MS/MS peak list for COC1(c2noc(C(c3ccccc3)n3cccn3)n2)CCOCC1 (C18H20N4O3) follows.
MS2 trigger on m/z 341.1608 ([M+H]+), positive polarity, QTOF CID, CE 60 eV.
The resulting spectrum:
[
77.040	17.3 = C6H5+
79.030	5.8 = C4H3N2+
85.066	68.0 = C5H9O+
90.047	6.8 = C7H6+
103.055	62.6
104.051	29.2
115.076	20.0 = C6H11O2+
116.050	6.4
117.058	11.1
127.055	32.9
128.063	67.6
130.065	53.5
131.061	19.0 = C8H7N2+
132.045	8.7
156.071	12.9 = C10H8N2+
157.077	100.0 = C10H9N2+
]
